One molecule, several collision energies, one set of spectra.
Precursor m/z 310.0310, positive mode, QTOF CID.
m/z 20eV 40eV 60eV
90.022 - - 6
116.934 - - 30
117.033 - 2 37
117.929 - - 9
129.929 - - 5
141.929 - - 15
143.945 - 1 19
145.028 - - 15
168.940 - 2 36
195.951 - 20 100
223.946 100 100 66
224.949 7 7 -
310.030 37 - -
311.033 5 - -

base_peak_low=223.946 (C7H3BrN3O+); base_peak_high=195.951 (C6H3BrN3+)
{"adduct": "[M+H]+", "fragments": "223.946 C7H3BrN3O+, 195.951 C6H3BrN3+, 145.028 C7H3N3O+", "formula": "C11H12BrN5O", "smiles": "O=C(c1cnn2cc(Br)cnc12)N1CCNCC1"}
